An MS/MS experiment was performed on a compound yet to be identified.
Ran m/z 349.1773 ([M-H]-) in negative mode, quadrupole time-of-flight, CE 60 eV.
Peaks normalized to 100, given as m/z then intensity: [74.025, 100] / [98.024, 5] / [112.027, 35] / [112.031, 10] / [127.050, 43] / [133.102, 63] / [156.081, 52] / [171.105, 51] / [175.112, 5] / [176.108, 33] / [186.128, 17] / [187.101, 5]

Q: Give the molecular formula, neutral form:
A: C18H26N2O5
Q: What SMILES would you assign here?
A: CC(NC(=O)c1ccc(C(C)(C)C)cc1)C(=O)NC(C(=O)O)C(C)O
